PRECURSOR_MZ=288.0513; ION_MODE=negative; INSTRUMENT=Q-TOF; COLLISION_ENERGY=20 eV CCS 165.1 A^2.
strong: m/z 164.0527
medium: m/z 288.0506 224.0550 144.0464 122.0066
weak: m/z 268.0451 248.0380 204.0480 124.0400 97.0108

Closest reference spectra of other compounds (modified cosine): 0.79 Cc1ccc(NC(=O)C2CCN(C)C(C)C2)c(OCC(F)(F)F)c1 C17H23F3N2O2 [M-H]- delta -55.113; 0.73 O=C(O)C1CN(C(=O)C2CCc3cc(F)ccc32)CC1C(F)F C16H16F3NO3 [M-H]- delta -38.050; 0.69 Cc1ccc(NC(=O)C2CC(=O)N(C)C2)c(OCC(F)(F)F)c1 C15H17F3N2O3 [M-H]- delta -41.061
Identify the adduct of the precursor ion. [M-H]-
Best-fit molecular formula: C12H13F2NO3S
Which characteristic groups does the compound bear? carboxylic acid; amide; pyrrolidine; thiophene
Annotation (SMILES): O=C(O)C1CN(C(=O)Cc2cccs2)CC1C(F)F
